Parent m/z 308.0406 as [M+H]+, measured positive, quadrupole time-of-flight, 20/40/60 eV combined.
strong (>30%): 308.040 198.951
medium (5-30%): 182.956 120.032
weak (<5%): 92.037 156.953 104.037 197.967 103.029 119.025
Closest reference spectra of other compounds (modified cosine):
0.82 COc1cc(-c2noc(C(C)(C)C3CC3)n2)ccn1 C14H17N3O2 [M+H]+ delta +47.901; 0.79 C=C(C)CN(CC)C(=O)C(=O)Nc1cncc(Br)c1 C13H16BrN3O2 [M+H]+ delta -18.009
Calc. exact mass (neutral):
307.0320
Candidate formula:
C13H14BrN3O
Propose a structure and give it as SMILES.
CC1CCCC1c1nc(-c2cncc(Br)c2)no1
What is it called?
3-bromo-5-[5-(2-methylcyclopentyl)-1,2,4-oxadiazol-3-yl]pyridine
